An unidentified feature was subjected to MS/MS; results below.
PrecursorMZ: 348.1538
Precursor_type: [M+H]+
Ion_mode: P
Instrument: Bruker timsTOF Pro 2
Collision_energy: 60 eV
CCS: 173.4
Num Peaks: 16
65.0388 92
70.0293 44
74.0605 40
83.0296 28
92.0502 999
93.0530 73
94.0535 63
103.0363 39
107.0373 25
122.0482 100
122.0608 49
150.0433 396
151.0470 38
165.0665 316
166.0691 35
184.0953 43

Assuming [M+H]+, subtracting the adduct gives 348.1538 - 1.0073 = 347.1465 Da for the neutral.
62 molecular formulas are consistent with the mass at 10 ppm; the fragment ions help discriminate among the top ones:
C10H18FN9O4 -0.2 ppm, 100%
C16H24F2NO3P +1.0 ppm, 100%
C15H20F3N3O3 +2.4 ppm, 100%
C11H19F2N9S +3.8 ppm, 100%
Coverage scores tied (C15H20F3N3O3, C10H18FN9O4); formula set to C15H20F3N3O3 (+2.4 ppm, RDBE 6).
Reading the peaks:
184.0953 C7H13F3NO+, loss of C8H8N2O2
103.0363 C5H5F2+, loss of C10H16FN3O3
74.0605 C3H8NO+, loss of C12H13F3N2O2
70.0293 C3H4NO+, loss of C12H17F3N2O2
65.0388 C5H5+, loss of C10H16F3N3O3
Correct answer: CCC1(C(F)(F)F)CN(C(=O)Nc2nc(C)ccc2OC)CCO1 with formula C15H20F3N3O3
